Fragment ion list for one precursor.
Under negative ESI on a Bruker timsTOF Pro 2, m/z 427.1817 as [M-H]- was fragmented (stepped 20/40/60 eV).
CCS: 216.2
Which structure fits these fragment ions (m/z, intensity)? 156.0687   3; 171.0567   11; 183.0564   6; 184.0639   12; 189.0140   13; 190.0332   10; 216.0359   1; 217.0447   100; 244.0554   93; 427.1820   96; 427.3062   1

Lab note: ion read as [M-H]-, so M = 427.1817 + 1.0073 = 428.1890 Da.
143 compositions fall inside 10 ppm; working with C22H28N4O3S (+1.8 ppm; RDBE 11).
The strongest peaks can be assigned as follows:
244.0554 C12H10N3OS-, loss of C10H17NO2
217.0447 C11H9N2OS-, loss of C11H18N2O2
Fragment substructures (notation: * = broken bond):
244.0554 *Nc1nc(-c2ccc3c(c2)CCC(=O)N3)cs1
The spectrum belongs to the C22H28N4O3S compound CC(C)(CNC(=O)Nc1nc(-c2ccc3c(c2)CCC(=O)N3)cs1)C1CCOCC1.
